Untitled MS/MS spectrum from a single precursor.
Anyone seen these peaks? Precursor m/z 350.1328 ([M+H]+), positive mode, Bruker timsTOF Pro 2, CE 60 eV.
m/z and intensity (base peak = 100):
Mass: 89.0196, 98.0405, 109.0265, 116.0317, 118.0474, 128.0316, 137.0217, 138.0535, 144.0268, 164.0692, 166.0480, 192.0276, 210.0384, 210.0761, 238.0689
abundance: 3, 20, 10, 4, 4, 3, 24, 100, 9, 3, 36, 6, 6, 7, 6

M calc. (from [M+H]+): 350.1328 - 1.0073 = 349.1255 Da
Of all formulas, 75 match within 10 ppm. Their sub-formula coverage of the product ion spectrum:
C14H18F3N3O4 +1.7 ppm, 100%
C10H17F2N9OS +3.0 ppm, 100%
C14H21F2N3O3S -4.7 ppm, 98%
C17H17F2N3O3 +4.9 ppm, 97%
Candidate C14H18F3N3O4 preferred (+1.7 ppm, RDBE 6); candidates such as C10H17F2N9OS achieve the same coverage only with more heteroatom kinds.
Product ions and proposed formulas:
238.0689 C9H11F3NO3+, loss of C5H8N2O
210.0384 C7H7F3NO3+, loss of C7H12N2O
192.0276 C7H5F3NO2+, loss of C7H14N2O2
166.0480 C6H7F3NO+, loss of C8H12N2O3
138.0535 C5H7F3N+, loss of C9H12N2O4
137.0217 C5H4F3O+, loss of C9H15N3O3
109.0265 C4H4F3+, loss of C10H15N3O4
Formula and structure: C14H18F3N3O4; C(=O)(CCc1nc(C(C)C)no1)N1CC(C(=O)O)C(C(F)(F)F)C1
